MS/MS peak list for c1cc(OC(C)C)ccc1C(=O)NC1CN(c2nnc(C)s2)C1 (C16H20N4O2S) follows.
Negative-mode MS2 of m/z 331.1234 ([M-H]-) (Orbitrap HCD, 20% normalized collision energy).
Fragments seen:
57.9751 15
99.0017 23
114.0130 4
140.0285 6
178.0872 5
204.1027 7
288.0685 6
331.1227 100
